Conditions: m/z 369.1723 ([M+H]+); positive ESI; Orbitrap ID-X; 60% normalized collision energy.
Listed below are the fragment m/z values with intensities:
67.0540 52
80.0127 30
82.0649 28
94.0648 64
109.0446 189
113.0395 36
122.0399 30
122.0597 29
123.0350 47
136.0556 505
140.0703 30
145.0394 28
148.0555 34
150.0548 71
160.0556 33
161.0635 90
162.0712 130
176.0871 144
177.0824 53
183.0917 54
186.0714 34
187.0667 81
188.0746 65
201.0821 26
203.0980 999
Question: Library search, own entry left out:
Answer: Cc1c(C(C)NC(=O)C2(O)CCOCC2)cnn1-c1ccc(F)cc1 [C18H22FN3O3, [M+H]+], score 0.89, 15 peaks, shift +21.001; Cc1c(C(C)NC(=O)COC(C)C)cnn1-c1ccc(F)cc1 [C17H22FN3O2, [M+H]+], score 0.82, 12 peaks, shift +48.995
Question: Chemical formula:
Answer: C20H21FN4O2
Question: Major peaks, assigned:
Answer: 203.0980 C12H12FN2+; 188.0746 C11H9FN2+; 187.0667 C11H8FN2+; 150.0548 C8H8NO2+; 109.0446 C7H6F+
Question: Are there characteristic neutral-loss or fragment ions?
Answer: 109.0446 = fluorobenzyl
Question: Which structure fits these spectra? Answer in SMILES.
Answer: C(C)(NC(=O)c1onc2c1CCCC2)c1cnn(-c2ccc(F)cc2)c1C
